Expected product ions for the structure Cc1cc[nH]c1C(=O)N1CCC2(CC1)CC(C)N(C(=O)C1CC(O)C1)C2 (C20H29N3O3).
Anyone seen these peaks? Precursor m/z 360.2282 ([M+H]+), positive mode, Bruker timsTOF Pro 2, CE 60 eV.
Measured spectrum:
67.0542 <7> <C5H7+>
81.0335 <18> <C5H5O+>
82.0650 <14> <C5H8N+>
96.0811 <25> <C6H10N+>
98.0602 <12> <C5H8NO+>
108.0447 <13> <C6H6NO+>
109.1014 <17> <C8H13+>
110.0965 <9> <C7H12N+>
136.1126 <9> <C9H14N+>
138.1280 <59> <C9H16N+>
139.0874 <9> <C7H11N2O+>
153.1391 <9> <C9H17N2+>
155.1547 <29> <C9H19N2+>
181.1344 <100> <C10H17N2O+>
207.1858 <13> <C13H23N2+>
235.1811 <22> <C14H23N2O+>
CCS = 189.3
